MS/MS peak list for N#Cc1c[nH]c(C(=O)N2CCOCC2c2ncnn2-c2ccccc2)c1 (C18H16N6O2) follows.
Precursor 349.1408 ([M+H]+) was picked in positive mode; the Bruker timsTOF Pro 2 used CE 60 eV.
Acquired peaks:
77.040   7 "C6H5+"
86.061   28 "C4H8NO+"
91.055   6
92.050   2
104.051   6
119.024   4 "C6H3N2O+"
119.061   11 "C7H7N2+"
146.072   100 "C8H8N3+"
CCS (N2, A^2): 183.5
